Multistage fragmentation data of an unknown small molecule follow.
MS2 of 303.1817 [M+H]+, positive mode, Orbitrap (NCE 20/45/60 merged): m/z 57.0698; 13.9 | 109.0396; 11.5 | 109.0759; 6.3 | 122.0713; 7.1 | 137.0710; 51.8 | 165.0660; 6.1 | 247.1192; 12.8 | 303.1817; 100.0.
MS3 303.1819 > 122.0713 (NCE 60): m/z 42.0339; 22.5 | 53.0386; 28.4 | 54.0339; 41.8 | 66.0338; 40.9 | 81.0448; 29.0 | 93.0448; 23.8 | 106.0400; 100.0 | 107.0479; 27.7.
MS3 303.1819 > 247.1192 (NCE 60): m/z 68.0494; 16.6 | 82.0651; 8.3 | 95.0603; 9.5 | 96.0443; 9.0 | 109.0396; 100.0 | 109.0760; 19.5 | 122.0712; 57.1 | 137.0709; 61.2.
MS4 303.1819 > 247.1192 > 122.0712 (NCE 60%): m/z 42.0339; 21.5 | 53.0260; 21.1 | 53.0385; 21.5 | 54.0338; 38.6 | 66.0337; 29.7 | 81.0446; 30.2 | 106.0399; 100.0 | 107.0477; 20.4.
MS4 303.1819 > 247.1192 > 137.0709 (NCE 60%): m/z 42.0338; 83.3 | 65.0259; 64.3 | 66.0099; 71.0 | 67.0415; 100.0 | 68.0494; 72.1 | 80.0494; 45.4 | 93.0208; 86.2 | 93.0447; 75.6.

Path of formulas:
C16H23N4O2+ -(C10H15NO2)-> C6H8N3+
C16H23N4O2+ -(C4H8)-> C12H15N4O2+ -(C6H7NO2)-> C6H8N3+
C16H23N4O2+ -(C4H8)-> C12H15N4O2+ -(C5H6N2O)-> C7H9N2O+
Formula	C16H22N4O2
Smiles	COc1ccc(N(C)C(=O)c2cc(C(C)(C)C)nn2C)cn1
